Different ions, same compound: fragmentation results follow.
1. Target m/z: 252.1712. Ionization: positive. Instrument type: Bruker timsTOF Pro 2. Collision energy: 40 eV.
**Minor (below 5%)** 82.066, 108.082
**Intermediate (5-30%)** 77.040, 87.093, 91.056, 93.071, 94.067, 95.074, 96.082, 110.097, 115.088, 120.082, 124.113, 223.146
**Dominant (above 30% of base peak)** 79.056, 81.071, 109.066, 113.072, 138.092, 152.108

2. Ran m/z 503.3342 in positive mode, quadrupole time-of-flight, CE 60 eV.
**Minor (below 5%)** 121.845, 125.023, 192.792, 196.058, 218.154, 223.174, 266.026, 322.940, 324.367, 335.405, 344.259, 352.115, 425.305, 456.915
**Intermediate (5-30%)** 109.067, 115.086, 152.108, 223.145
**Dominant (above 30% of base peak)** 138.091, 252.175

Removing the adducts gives 251.1639 from 252.1712 as [M+H]+; 251.1635 from 503.3342 as [2M+H]+.
Formula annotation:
C13H21N3O2
Q: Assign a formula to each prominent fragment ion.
from the [2M+H]+ precursor, 223.145 C12H19N2O2+, 152.108 C9H14NO+, 138.091 C8H12NO+, 115.086 C5H11N2O+
Putative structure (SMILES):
CC1C(=O)NCCN1C(=O)C1CC12CCNCC2
